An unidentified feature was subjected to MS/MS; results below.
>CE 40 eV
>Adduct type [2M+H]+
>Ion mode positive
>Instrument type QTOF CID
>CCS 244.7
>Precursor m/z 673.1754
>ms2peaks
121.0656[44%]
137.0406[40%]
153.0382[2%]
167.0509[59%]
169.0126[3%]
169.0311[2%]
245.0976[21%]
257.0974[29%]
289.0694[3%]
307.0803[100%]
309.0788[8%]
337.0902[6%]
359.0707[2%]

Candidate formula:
C17H17FO4S
2D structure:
COc1cccc(CS(=O)Cc2cc(F)cc3c2OCOC3)c1
